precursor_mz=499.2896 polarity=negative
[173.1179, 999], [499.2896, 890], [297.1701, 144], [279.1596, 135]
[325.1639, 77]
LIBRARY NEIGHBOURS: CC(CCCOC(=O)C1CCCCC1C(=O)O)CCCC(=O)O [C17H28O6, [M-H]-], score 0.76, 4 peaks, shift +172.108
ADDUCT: [M-H]-
NEUTRAL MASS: 500.2985
FORMULA: C26H44O9
CLASS: Fatty Acyls / Fatty acids and conjugates
NP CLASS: Polyketides; Linear polyketides; Open-chain polyketides
SMILES: CC(=CC(=O)OCCCCCCCCC(=O)O)CC1OCC(CC2OC2C(C)C(C)O)C(O)C1O
NAME: Mupirocin
MAIN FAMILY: Pseudomonadaceae
INSTRUMENT: Orbitrap ID-X
COLLISION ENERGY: NCE 20
